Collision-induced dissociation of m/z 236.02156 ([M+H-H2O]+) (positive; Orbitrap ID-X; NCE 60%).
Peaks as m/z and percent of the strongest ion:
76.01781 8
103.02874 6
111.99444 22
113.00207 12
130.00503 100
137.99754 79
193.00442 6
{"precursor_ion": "C10H7ClN3O2+", "fragments": "111.99444 C5H3ClN+; 76.01781 C5H2N+", "formula": "C10H8ClN3O3", "smiles": "COc1cc(C(=O)O)n(-c2ncccc2Cl)n1"}
